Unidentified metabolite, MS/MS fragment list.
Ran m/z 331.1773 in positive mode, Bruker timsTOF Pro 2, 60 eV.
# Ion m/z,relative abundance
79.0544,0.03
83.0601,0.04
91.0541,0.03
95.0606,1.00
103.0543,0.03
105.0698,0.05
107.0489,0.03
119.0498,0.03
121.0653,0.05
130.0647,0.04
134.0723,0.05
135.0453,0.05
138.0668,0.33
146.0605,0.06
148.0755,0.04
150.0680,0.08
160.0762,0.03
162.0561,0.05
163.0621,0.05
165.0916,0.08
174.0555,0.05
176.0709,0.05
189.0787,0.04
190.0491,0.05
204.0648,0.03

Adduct [M+H]+ -> M = 331.1773 - 1.0073 = 330.1700 Da
With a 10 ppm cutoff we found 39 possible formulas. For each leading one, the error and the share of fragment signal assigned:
C10H22N10OS +0.4 ppm, 95%
C17H22N4O3 +2.5 ppm, 100%
C11H23N8O2P +5.6 ppm, 96%
C10H19FN10O2 +7.2 ppm, 98%
C15H21F3N4O +9.9 ppm, 95%
C17H22N4O3 accounts for the largest share of fragment intensity and is selected (+2.5 ppm, RDBE 9).
Explained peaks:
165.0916 C10H13O2+, loss of C7H10N4O
150.0680 C7H8N3O+, loss of C10H15NO2
146.0605 C9H8NO+, loss of C8H15N3O2
138.0668 C6H8N3O+, loss of C11H15NO2
95.0606 C5H7N2+, loss of C12H16N2O3
Best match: COc1cc2c(cc1OC)CN(C(=O)NCc1ccnn1C)CC2 [C17H22N4O3]
